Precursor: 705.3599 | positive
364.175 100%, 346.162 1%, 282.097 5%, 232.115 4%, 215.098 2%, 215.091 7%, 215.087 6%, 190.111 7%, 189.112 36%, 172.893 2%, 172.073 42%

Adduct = [2M+Na]+
Formula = C18H23N5O2
Fragments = 364.175 C18H23N5NaO2+; 282.097 C12H13N5NaO2+; 215.091 C9H12N4NaO+; 190.111 C9H12N5+; 189.112 C8H14N4Na+; 172.073 C9H11NNaO+
Smiles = O=C(Nc1ncn(C2CCCCC2)n1)NC1c2ccccc2CC1O
Instrument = Bruker timsTOF Pro 2
Collision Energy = 60 eV
Ccs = 280.6
